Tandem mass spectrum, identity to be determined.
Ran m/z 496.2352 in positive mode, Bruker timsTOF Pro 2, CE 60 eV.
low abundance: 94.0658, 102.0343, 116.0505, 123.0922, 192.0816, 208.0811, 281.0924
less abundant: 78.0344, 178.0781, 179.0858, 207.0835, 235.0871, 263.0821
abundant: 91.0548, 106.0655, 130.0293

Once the [M+H]+ adduct is accounted for, M = 496.2352 - 1.0073 = 495.2279 Da.
Only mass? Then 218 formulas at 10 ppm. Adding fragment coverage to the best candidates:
C24H32F3N5OS -0.1 ppm, 100%
C26H38FNO3S2 +0.4 ppm, 99%
C26H30FN5O4 -0.5 ppm, 100%
C29H29N5O3 +1.8 ppm, 98%
Tie-break: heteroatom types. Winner C29H29N5O3 (+1.8 ppm, RDBE 18); runner-up C26H30FN5O4 needs more element kinds.
So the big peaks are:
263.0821 C16H11N2O2+, loss of C13H19N3O
235.0871 C15H11N2O+, loss of C14H19N3O2
130.0293 C8H4NO+, loss of C21H26N4O2
123.0922 C7H11N2+, loss of C22H19N3O3
106.0655 C7H8N+, loss of C22H22N4O3
102.0343 C7H4N+, loss of C22H26N4O3
94.0658 C6H8N+, loss of C23H22N4O3
91.0548 C7H7+, loss of C22H23N5O3; benzyl/tropylium
78.0344 C5H4N+, loss of C24H26N4O3
Final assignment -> 1-(3-benzyl-4-oxo-3,4-dihydrophthalazine-1-carbonyl)-N-[2-(pyridin-2-yl)ethyl]piperidine-4-carboxamide, C29H29N5O3, O=C(NCCc1ccccn1)C1CCN(C(=O)c2nn(Cc3ccccc3)c(=O)c3ccccc23)CC1
